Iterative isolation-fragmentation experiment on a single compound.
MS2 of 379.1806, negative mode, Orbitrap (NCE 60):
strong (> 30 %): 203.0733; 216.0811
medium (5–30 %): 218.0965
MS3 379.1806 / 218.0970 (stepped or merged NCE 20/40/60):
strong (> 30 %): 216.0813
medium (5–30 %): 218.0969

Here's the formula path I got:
C26H23N2O-, minus C10H11NO gives C16H12N-
{"adduct": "[M-H]-", "formula": "C26H24N2O", "smiles": "CCC(NC(=O)c1c(C)c(-c2ccccc2)nc2ccccc12)c1ccccc1"}
